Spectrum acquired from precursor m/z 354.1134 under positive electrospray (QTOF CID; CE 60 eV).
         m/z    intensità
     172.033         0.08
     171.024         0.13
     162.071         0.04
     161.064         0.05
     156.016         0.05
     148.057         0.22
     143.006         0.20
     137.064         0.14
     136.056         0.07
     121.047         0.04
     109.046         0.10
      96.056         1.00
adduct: [M+H]+
formula: C15H17ClFN5O2
smiles: Cn1cnc(CNC(=O)N2CCOC(c3ccc(F)c(Cl)c3)C2)n1
